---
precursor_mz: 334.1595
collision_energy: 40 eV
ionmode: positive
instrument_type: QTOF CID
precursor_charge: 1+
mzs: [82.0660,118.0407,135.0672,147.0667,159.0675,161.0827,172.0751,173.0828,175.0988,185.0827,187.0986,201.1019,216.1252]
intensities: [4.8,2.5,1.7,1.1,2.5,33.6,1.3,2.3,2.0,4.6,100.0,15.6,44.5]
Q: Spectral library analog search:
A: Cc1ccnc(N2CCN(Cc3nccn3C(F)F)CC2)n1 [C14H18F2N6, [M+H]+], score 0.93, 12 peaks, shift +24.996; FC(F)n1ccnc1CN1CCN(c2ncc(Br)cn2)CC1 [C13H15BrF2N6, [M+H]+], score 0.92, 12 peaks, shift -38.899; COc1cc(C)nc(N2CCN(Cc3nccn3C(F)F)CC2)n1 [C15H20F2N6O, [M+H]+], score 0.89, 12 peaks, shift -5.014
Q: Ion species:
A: [M+H]+
Q: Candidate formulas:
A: C15H17F2N7 (+2.6 ppm), C14H24F5NS (-8.2 ppm), C9H22ClF2N7O2 (+9.2 ppm); 45 CHNOPSFCl formulas within 10 ppm
Q: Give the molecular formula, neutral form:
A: C15H17F2N7
Q: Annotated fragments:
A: 216.1252 C11H14N5+, 201.1019 C10H11N5+, 187.0986 C10H11N4+, 161.0827 C8H9N4+, 82.0660 C5H8N+
Q: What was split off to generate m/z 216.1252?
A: C4H4F2N2
Q: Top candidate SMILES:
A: C1CN(c2nc(C)cc(C#N)n2)CCN1Cc1nccn1C(F)F
